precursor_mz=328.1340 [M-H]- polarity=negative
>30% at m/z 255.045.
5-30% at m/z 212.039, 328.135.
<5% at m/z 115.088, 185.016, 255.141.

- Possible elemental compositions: C14H23N3O4S (+1.1 ppm), C15H24FN3S2 (+5.2 ppm), C16H21F2NO4 (-7.9 ppm), C11H25Cl2N5O2 (+8.3 ppm), C10H25ClN5O3P (+8.9 ppm); 48 CHNOPSFCl formulas within 10 ppm
- Molecular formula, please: C14H23N3O4S
- What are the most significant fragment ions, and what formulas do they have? 255.045 C10H11N2O4S-, 212.039 C9H10NO3S-
- Putative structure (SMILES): c1cc(CCNC(=O)NC(C)(C)C)cc(S(N)(=O)=O)c1OC
- What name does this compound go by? 3-tert-butyl-1-[2-(4-methoxy-3-sulfamoylphenyl)ethyl]urea
- Which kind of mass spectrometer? Bruker timsTOF Pro 2
- Collision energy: 20 eV
- CCS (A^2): 172.1
